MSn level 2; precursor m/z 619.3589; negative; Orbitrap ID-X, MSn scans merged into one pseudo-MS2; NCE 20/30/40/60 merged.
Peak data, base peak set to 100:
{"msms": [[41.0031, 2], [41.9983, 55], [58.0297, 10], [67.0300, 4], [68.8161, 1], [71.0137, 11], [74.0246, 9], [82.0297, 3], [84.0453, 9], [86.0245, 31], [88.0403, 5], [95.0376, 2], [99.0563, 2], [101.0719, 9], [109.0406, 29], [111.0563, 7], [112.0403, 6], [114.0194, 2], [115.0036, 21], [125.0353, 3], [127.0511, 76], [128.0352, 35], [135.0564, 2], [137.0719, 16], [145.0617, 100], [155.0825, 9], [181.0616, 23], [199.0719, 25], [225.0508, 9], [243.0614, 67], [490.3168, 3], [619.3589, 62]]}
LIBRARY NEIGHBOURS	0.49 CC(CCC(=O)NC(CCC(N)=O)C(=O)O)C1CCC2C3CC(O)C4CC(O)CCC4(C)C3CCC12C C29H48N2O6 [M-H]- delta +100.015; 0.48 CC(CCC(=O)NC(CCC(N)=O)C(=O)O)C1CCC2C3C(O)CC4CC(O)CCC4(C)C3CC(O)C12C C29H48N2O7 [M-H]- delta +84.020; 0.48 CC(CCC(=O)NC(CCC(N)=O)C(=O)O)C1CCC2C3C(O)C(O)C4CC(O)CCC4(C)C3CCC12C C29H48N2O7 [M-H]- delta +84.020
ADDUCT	[M-H]-
FORMULA	C33H52N2O9
FRAGMENTS	243.0614 C9H11N2O6-; 145.0617 C5H9N2O3-; 127.0511 C5H7N2O2-
DIAGNOSTIC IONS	41.9983 = cyanate
GROUPS	carboxylic acid, ester, amide, primary amine, steroid-type tetracycle
SMILES	CC(CCC(=O)O)C1CCC2C3CCC4CC(OC(=O)C(CC(=O)O)NC(=O)CCC(N)C(=O)O)CCC4(C)C3CCC12C
NAME	GSTO-IN-2
